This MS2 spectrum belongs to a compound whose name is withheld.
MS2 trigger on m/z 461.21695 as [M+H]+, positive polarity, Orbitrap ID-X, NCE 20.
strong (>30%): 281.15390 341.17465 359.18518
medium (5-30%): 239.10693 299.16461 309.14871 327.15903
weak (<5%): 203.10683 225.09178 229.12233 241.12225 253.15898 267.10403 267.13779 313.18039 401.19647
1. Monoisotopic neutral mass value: 460.2097
2. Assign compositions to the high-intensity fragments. 359.18518 C21H27O5+; 341.17465 C21H25O4+; 309.14871 C20H21O3+; 281.15390 C19H21O2+; 239.10693 C16H15O2+
3. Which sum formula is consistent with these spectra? C25H32O8
4. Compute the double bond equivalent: 10
5. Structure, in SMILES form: COC(=O)C1(C)CCC(OC(C)=O)C2(C)c3c(O)cc(C(C)C)cc3C(=O)C(OC(C)=O)C12
